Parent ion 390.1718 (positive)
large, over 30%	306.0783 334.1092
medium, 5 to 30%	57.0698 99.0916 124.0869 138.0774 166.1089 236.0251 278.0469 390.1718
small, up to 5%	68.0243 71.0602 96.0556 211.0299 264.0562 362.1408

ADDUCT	[M+H]+
FORMULA	C14H21F6N5O
FRAGMENTS	334.1092 C10H14F6N5O+; 306.0783 C8H10F6N5O+; 166.1089 C7H12N5+; 57.0698 C4H9+
GROUPS	trifluoromethyl
SMILES	C(Oc1nc(NC(C)CC)nc(N(CC)CC)n1)(C(F)(F)F)C(F)(F)F
INSTRUMENT	Orbitrap ID-X
COLLISION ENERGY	45% (normalized)
